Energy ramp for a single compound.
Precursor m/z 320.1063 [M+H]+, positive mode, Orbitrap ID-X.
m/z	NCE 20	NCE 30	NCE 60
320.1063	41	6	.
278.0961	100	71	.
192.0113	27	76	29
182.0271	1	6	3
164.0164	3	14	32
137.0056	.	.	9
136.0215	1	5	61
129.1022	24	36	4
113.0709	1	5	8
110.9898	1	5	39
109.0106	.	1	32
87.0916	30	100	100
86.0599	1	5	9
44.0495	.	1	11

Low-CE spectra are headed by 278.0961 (C13H16N3O2S+); high-CE spectra are headed by 87.0916 (C4H11N2+).
Fragment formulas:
278.0961 C13H16N3O2S+, 192.0113 C9H6NO2S+, 164.0164 C8H6NOS+, 136.0215 C7H6NS+, 129.1022 C6H13N2O+, 87.0916 C4H11N2+, 44.0495 C2H6N+
Top-ranked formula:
C15H17N3O3S
Annotation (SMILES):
CC(=O)N1CCN(C(=O)Cc2cc(-c3cccs3)on2)CC1
